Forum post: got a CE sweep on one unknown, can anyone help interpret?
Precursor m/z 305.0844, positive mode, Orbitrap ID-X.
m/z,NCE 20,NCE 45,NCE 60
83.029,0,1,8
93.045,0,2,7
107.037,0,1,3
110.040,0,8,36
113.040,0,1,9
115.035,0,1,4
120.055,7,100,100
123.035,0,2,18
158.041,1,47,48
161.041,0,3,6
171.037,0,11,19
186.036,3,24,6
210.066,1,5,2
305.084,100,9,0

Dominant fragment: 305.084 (C14H11F2N4O2+) at low energy, 120.055 (C6H6N3+) at high energy.
adduct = [M+H]+
fragments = 186.036 C8H6F2NO2+, 158.041 C7H6F2NO+, 120.055 C6H6N3+, 110.040 C6H5FN+
formula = C14H10F2N4O2
smiles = O=C(Nc1cccc(OC(F)F)c1)c1ccc2nccn2n1
